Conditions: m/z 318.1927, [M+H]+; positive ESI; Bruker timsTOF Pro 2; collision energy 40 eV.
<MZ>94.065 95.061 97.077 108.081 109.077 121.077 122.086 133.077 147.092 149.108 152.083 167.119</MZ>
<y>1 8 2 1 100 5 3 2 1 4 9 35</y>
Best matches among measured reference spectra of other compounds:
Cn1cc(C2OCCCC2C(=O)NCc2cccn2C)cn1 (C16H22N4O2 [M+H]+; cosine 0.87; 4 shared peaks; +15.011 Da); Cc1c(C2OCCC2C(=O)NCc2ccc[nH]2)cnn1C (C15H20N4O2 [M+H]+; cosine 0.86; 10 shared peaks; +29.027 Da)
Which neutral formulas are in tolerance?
C16H23N5O2 (+0.8 ppm), C16H31NOS2 (+2.3 ppm), C11H23F4N5O (+4.9 ppm); 15 CHNOPSFCl formulas within 10 ppm
Elemental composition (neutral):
C16H23N5O2
Candidate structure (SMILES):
c1cc(C2OCCCC2C(=O)NCc2cc(C)nn2C)n(C)n1
